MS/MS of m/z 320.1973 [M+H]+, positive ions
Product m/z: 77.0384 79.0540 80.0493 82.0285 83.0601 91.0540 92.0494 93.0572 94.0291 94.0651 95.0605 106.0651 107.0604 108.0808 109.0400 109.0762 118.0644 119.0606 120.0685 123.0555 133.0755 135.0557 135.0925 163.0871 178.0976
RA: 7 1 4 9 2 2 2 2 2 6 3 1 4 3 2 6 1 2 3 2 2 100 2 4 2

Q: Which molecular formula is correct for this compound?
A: C17H25N3O3
Q: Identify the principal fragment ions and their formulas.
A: 135.0557 C7H7N2O+; 82.0285 C4H4NO+; 77.0384 C6H5+
Q: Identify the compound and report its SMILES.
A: Cn1cc(C(=O)NC2CC(O)C23CCOCC3)c(C2CCC2)n1
Q: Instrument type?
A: Bruker timsTOF Pro 2
Q: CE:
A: 60 eV
Q: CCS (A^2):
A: 175.6
